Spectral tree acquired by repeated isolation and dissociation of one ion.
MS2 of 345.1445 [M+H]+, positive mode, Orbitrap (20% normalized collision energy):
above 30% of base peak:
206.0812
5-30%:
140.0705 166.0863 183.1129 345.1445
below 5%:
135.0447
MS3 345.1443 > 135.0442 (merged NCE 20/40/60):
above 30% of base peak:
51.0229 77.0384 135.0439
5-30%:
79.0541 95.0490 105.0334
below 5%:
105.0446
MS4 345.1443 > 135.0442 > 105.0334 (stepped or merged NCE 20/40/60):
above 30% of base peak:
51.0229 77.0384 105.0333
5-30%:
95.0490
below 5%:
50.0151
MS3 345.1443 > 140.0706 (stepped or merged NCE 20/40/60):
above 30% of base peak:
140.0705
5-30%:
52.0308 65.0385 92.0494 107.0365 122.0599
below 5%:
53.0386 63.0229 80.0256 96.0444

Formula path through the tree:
C18H21N2O5+ -(C10H14N2O3)-> C8H7O2+ -(CH2O)-> C7H5O+
C18H21N2O5+ -(C11H11NO3)-> C7H10NO2+
1. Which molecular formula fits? C18H20N2O5
2. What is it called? 2-(benzo[d][1,3]dioxol-5-yl)-N-(2-(4-methoxy-6-methyl-2-oxopyridin-1(2H)-yl)ethyl)acetamide
3. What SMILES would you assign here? COc1cc(C)n(CCNC(=O)Cc2ccc3c(c2)OCO3)c(=O)c1
